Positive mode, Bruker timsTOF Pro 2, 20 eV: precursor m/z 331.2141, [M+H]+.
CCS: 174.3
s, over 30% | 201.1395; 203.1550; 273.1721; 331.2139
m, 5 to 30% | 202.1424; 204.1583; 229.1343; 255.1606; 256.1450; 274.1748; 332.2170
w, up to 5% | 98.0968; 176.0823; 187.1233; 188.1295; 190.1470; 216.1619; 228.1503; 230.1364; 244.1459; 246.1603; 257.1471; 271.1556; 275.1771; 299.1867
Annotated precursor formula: C18H27N4O2+
So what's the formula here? C18H26N4O2
Compound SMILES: c1(NCc2nc(C(C)OC)no2)ccccc1N1CCCCCC1
